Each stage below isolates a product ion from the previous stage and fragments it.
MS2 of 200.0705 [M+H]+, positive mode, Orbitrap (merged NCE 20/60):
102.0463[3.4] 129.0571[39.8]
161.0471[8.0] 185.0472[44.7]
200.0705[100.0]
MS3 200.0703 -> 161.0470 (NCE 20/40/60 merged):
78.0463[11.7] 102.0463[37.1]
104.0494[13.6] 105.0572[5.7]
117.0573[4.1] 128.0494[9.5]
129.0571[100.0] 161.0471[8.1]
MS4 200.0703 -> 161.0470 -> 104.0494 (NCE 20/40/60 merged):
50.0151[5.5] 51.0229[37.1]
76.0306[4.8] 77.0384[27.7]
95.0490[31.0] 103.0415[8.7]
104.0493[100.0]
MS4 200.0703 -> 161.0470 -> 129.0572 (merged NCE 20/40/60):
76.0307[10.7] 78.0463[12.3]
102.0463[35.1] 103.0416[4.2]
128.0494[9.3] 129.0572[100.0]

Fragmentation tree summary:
C12H10NO2+ -(C3H3)-> C9H7NO2+ -(O2)-> C9H7N+
Provide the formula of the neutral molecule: C12H9NO2
Molecule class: Quinolines and derivatives / Furanoquinolines
Canonical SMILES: COc1c2ccccc2nc2occc12
Proposed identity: Dictamnine
Reported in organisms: Dictamnus dasycarpus, Ruta graveolens, Dictamnus albus and 56 more
